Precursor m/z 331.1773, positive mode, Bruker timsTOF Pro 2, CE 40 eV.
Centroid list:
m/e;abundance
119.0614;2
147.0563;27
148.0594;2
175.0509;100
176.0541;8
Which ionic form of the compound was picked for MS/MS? [M+H]+
Which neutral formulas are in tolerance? C12H25F3N4OS (-0.3 ppm), C16H30Cl2F2 (+2.3 ppm), C17H22N4O3 (+2.5 ppm), C9H26N6O5S (+4.5 ppm), C11H27ClN4O5 (+9.2 ppm); 39 CHNOPSFCl formulas within 10 ppm
What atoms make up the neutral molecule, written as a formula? C17H22N4O3
Translate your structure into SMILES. Cn1cc(C(=O)N2CCC(N3CCOCC3)C2)c(-c2ccoc2)n1
